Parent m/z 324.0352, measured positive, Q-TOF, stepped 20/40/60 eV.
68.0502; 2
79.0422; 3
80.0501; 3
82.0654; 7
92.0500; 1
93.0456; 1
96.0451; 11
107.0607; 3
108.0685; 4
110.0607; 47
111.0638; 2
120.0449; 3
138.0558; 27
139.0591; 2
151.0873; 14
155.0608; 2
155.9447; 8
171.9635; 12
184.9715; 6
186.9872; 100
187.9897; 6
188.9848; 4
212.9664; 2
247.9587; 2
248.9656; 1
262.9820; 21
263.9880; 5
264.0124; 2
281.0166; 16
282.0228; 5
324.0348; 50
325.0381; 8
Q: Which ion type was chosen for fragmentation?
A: [M+H]+
Q: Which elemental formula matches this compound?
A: C13H14BrN3O2
Q: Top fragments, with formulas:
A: 186.9872 C6H8BrN2+; 171.9635 C5H5BrN2+; 151.0873 C8H11N2O+; 138.0558 C7H8NO2+; 110.0607 C6H8NO+
Q: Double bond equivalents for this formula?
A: 8
Q: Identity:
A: N-(3-bromopyridin-2-yl)-2-(3,5-dimethyl-1,2-oxazol-4-yl)-N-methylacetamide
Q: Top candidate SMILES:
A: CN(C(=O)Cc1c(C)noc1C)c1ncccc1Br
